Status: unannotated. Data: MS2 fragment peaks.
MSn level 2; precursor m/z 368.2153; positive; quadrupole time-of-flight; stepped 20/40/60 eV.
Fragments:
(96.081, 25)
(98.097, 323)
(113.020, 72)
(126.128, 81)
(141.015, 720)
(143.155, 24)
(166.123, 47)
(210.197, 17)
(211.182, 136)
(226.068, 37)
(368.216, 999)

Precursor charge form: [M+H]+. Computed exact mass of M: 367.2071. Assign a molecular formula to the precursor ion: C19H28F2N3O2+. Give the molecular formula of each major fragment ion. 211.182 C12H23N2O+; 141.015 C7H3F2O+; 126.128 C8H16N+; 113.020 C6H3F2+; 98.097 C6H12N+. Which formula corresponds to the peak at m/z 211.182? C12H23N2O+. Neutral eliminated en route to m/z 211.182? C7H5F2NO. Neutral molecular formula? C19H27F2N3O2. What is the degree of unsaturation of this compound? 7. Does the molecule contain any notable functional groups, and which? amide; tertiary amine; benzene ring; piperidine; aryl fluoride. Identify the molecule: N-(4-{4-[(dimethylamino)methyl]piperidin-1-yl}-4-oxobutyl)-2,4-difluorobenzamide. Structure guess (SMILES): C(CCNC(=O)c1ccc(F)cc1F)C(=O)N1CCC(CN(C)C)CC1.
